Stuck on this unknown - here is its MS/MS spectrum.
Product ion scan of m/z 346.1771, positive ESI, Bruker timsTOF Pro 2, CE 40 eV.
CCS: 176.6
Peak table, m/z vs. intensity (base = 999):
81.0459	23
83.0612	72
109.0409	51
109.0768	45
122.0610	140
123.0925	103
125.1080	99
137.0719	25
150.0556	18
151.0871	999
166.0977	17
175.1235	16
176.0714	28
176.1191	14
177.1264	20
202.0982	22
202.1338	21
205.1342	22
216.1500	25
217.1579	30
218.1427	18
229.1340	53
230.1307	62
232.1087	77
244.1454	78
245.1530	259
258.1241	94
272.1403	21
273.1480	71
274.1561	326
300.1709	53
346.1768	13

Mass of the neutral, [M+H]+ basis: 346.1771 - 1.0073 = 345.1698 Da
With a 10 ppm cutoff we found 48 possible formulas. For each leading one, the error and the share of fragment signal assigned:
C18H23N3O4 +2.8 ppm, 100%
C16H20FN7O -4.4 ppm, 100%
C12H24N7O3P +5.8 ppm, 91%
C11H20FN9O3 +7.3 ppm, 99%
Rather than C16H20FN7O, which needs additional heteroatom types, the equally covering C18H23N3O4 is selected (+2.8 ppm, RDBE 9).
Diagnostic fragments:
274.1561 C15H20N3O2+, loss of C3H4O2
258.1241 C14H16N3O2+, loss of C4H8O2
244.1454 C14H18N3O+, loss of C4H6O3
232.1087 C12H14N3O2+, loss of C6H10O2
151.0871 C8H11N2O+, loss of C10H13NO3
125.1080 C7H13N2+, loss of C11H11NO4
123.0925 C7H11N2+, loss of C11H13NO4
122.0610 C7H8NO+, loss of C11H16N2O3
83.0612 C4H7N2+, loss of C14H17NO4
Likely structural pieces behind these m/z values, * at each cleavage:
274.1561 *Oc1cc(NC(=O)c2cc(C(C)C)nn2C)ccc1C
232.1087 *Oc1cc(NC(=O)c2cc(*)nn2C)ccc1C
151.0871 *C(=O)c1cc(C(C)C)nn1C
125.1080 *c1cc(C(C)C)nn1C
So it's CC(Oc1cc(NC(=O)c2cc(C(C)C)nn2C)ccc1C)C(=O)O, which fits C18H23N3O4.
Positional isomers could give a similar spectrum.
